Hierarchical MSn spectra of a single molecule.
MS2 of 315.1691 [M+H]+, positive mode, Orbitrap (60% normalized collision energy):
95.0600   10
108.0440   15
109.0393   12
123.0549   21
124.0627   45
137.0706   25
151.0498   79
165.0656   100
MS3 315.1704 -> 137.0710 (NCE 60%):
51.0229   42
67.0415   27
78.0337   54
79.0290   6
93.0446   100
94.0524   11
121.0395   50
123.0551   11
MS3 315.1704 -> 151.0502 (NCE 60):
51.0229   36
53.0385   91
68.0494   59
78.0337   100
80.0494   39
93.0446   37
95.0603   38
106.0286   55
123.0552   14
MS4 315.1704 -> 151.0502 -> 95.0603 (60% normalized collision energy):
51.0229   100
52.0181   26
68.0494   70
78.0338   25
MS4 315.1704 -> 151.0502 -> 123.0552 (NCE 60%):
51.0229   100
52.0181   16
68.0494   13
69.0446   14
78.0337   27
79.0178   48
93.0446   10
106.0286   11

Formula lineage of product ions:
C18H23N2O3+ -(C11H14O2)-> C7H9N2O+
C18H23N2O3+ -(C11H16O)-> C7H7N2O2+ -(C2O2)-> C5H7N2+
C18H23N2O3+ -(C11H16O)-> C7H7N2O2+ -(CO)-> C6H7N2O+
{"formula": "C18H22N2O3", "smiles": "COc1ccc(NC(=O)COc2ccc(C(C)(C)C)cc2)cn1"}
